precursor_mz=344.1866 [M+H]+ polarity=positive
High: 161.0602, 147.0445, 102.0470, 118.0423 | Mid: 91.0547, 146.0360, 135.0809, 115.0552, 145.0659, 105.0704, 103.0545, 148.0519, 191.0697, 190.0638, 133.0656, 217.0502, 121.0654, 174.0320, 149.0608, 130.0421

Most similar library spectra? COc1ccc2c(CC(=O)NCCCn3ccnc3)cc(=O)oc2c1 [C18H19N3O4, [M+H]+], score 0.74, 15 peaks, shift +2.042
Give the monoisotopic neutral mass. 343.1784
Molecular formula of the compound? C20H25NO4
Elucidated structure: N(C(=O)Cc1cc(=O)oc2cc(OC)ccc12)(C1CC1)C(C)C(C)C
MS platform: Bruker timsTOF Pro 2
Energy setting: 60 eV
CCS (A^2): 186.1
